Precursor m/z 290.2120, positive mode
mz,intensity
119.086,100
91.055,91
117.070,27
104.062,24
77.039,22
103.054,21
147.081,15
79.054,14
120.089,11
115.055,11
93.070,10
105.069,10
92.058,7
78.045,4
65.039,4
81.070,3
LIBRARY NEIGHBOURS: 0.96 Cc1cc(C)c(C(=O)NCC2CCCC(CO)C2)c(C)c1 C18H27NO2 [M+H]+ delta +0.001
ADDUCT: [M+H]+
FORMULA: C18H27NO2
PRECURSOR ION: C18H28NO2+
FRAGMENTS: 119.086 C9H11+, 117.070 C9H9+, 104.062 C8H8+, 91.055 C7H7+, 77.039 C6H5+
DIAGNOSTIC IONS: 77.039 = phenyl
SMILES: Cc1cc(C)c(C(=O)NCCC2CCOC(C)C2)c(C)c1
INSTRUMENT: Bruker timsTOF Pro 2
COLLISION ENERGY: 60 eV
CCS: 176.1
